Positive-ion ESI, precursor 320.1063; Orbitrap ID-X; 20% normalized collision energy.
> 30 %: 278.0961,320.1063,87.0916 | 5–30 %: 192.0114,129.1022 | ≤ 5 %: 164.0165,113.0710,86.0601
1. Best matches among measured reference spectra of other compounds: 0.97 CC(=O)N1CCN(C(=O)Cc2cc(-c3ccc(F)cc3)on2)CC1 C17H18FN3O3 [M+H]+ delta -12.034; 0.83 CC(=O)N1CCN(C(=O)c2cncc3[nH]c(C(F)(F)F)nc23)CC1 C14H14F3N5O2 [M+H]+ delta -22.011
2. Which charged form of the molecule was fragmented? [M+H]+
3. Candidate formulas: C15H17N3O3S (-0.1 ppm), C11H20ClF2NO5 (-2.5 ppm), C10H12F3N7O2 (-4.5 ppm), C17H18ClNO3 (+4.7 ppm); 29 CHNOPSFCl formulas within 5 ppm
4. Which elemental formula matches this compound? C15H17N3O3S
5. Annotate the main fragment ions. 278.0961 C13H16N3O2S+, 192.0114 C9H6NO2S+, 87.0916 C4H11N2+
6. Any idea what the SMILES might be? CC(=O)N1CCN(C(=O)Cc2cc(-c3cccs3)on2)CC1
